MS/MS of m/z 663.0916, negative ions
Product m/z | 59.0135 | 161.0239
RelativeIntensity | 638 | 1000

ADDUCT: [M+Cl]-
FORMULA: C33H24O13
FRAGMENTS: 161.0239 C9H5O3-, 59.0135 C2H3O2-
CLASS: Coumarin glycosides
SMILES: CC1OC(Oc2ccc3ccc(=O)oc3c2-c2c(O)ccc3cc(Oc4ccc5ccc(=O)oc5c4)c(=O)oc23)C(O)C(O)C1O
NAME: Edgeworoside A
MAIN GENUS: Edgeworthia
INSTRUMENT: Orbitrap ID-X
COLLISION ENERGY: NCE 60%
